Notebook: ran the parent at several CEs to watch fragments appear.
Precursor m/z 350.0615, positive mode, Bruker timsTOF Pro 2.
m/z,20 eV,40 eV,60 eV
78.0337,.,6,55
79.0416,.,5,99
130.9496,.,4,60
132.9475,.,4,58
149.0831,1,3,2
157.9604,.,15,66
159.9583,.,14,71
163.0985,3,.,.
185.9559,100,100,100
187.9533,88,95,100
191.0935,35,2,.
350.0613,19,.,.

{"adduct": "[M+H]+", "fragments": "191.0935 C9H11N4O+; 185.9559 C6H5BrNO+; 157.9604 C5H5BrN+; 79.0416 C5H5N+; 78.0337 C5H4N+", "formula": "C14H16BrN5O", "smiles": "Cn1cc(Br)cc1C(=O)N1CCN(c2ncccn2)CC1"}
